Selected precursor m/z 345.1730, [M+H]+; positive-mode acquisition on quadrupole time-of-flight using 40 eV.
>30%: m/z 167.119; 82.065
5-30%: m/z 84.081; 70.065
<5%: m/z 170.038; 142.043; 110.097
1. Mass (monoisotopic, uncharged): 344.1649
2. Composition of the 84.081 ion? C5H10N+
3. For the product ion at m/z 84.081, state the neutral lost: C13H12FN3O2
4. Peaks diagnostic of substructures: 70.065 = pyrrolinium (proline/pyrrolidine immonium)
5. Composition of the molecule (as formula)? C18H21FN4O2
6. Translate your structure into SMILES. O=C(CN1CCCC1c1nc(Cc2ccc(F)cc2)no1)NC1CC1
